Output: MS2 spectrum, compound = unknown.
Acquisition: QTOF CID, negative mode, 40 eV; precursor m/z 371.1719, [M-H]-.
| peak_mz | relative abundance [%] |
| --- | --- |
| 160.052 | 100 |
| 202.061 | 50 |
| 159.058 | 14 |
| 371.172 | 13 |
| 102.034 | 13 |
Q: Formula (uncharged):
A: C19H24N4O4
Q: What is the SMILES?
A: C(=O)(NC(C)C1CCN(C(=O)OC)CC1)c1ccccc1-c1nnc(C)o1
